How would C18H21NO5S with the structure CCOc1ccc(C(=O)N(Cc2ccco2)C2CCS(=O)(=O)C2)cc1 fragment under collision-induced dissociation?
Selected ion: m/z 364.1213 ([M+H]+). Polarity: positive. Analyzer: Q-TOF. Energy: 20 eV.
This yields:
(81.0336,59) (C5H5O+)
(121.0290,7) (C7H5O2+)
(149.0602,100) (C9H9O2+)
CCS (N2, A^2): 185.4
